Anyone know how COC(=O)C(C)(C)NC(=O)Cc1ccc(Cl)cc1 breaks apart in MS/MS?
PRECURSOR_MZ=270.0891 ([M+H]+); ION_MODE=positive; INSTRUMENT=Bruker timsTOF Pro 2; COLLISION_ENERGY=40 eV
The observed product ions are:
m=125.0156 h=100
m=118.0867 h=6
m=99.0000 h=3
m=89.0394 h=4
